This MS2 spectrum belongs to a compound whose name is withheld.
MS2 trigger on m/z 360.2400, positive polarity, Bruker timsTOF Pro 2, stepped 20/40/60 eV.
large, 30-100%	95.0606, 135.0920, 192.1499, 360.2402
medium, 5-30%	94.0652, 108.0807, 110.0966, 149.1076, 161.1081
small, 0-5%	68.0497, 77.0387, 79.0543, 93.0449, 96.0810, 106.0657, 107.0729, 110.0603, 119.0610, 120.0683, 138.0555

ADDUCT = [M+H]+
NEUTRAL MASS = 359.2321
PRECURSOR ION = C19H30N5O2+
FRAGMENTS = 192.1499 C11H18N3+; 161.1081 C10H13N2+; 149.1076 C9H13N2+; 135.0920 C8H11N2+; 110.0966 C7H12N+; 108.0807 C7H10N+; 95.0606 C5H7N2+; 94.0652 C6H8N+
FORMULA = C19H29N5O2
RDBE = 8
GROUPS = amide; tertiary amine; piperidine; pyrazole
SMILES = Cc1noc(C)c1CC(=O)N(C)CC1CCCN(C)C1c1cnn(C)c1
